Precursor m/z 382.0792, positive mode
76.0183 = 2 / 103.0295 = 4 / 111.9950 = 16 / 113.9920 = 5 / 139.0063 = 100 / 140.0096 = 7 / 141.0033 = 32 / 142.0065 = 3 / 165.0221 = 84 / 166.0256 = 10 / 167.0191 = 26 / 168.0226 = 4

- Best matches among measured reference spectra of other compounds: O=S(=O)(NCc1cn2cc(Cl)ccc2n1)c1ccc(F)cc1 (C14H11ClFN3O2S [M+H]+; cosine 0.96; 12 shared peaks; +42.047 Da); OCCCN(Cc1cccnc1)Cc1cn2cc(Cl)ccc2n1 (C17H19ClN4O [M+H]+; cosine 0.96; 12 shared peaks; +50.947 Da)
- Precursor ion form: [M+H]+
- MolecularFormula: C17H17ClFN3O2S
- Proper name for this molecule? N-({6-chloroimidazo[1,2-a]pyridin-2-yl}methyl)-4-fluoro-N-propylbenzene-1-sulfonamide
- SMILES: CCCN(Cc1cn2cc(Cl)ccc2n1)S(=O)(=O)c1ccc(F)cc1
- MS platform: Bruker timsTOF Pro 2
- Energy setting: 60 eV
- CCS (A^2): 185.9
